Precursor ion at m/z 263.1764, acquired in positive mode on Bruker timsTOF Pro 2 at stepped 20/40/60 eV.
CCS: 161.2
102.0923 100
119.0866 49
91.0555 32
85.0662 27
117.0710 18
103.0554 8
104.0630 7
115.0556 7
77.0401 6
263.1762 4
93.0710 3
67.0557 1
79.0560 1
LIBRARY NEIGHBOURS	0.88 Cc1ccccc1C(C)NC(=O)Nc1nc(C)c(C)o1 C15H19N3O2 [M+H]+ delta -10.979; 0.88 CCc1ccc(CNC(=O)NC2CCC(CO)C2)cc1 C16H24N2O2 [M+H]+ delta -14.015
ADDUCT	[M+H]+
FORMULA	C15H22N2O2
FRAGMENTS	119.0866 C9H11+, 117.0710 C9H9+, 102.0923 C5H12NO+, 91.0555 C7H7+, 85.0662 C5H9O+
SMILES	CCc1ccccc1CNC(=O)NC1CCOCC1
